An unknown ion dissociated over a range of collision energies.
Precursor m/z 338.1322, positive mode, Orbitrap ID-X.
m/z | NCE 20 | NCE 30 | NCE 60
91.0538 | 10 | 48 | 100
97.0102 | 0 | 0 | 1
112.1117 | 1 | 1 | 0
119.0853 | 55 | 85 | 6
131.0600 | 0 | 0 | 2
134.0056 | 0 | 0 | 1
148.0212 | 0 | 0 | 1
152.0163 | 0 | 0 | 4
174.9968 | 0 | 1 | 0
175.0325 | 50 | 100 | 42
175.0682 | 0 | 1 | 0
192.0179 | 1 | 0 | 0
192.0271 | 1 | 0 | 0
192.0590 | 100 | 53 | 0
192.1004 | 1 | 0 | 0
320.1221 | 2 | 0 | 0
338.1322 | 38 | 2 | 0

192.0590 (C9H10N3S+) rules the low-energy spectrum, and 91.0538 (C7H7+) rules the high-energy one.
Give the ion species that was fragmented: [M+H]+. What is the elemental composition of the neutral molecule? C19H19N3OS. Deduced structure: CCC(C(=O)NCc1nccnc1-c1cccs1)c1ccccc1.
